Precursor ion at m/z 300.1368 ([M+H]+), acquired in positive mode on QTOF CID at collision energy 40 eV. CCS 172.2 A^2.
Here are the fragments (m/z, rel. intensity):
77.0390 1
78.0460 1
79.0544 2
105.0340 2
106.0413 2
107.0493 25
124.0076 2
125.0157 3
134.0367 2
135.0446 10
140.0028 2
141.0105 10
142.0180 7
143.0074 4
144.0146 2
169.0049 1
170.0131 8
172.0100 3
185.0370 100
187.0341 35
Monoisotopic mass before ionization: 299.1288. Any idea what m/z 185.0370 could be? C9H10ClO2+. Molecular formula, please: C15H22ClNO3. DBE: 5. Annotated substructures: alcohol, methoxy, secondary amine, benzene ring, aryl chloride. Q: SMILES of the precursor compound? COc1ccc(CNC2CCC(O)CC2)c(Cl)c1OC. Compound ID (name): 4-{[(2-chloro-3,4-dimethoxyphenyl)methyl]amino}cyclohexan-1-ol.
